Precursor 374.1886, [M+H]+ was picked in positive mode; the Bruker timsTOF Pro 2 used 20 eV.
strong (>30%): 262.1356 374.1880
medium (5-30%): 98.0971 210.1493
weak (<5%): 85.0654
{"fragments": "262.1356 C14H17FN3O+, 210.1493 C12H20NO2+, 98.0971 C6H12N+", "formula": "C20H24FN3O3", "smiles": "O=C(C1CCOCC1)N1CCCCCC1c1noc(-c2ccc(F)cc2)n1"}
